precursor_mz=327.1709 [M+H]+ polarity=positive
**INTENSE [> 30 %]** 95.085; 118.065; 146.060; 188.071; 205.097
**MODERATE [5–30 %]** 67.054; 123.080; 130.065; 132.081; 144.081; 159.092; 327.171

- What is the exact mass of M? 326.1630
- Candidate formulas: C12H28ClN4O2P (-0.7 ppm), C13H28Cl2N4O (-1.2 ppm), C19H22N2O3 (+1.8 ppm), C11H26N4O5S (+3.8 ppm), C9H23FN8O2S (-3.8 ppm); 19 CHNOPSFCl formulas within 5 ppm
- Molecular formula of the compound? C19H22N2O3
- Composition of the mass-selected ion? C19H23N2O3+
- Identify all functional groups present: carboxylic acid, amide, benzene ring, indole
- Canonical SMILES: O=C(CC1=CCCCC1)NC(Cc1c[nH]c2ccccc12)C(=O)O
- Instrument: Orbitrap ID-X
- CE: merged NCE 15/20/60
